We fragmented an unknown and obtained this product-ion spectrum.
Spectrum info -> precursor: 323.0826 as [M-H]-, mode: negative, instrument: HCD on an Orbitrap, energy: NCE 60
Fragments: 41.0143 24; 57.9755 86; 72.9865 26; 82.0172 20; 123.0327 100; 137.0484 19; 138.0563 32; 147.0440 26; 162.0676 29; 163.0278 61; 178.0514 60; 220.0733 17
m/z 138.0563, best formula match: C7H8NO2-. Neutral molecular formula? C13H16N4O4S. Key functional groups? amide; methoxy; pyridine. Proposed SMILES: COCc1nnc(NC(=O)Cn2cc(OC)c(=O)cc2C)s1.
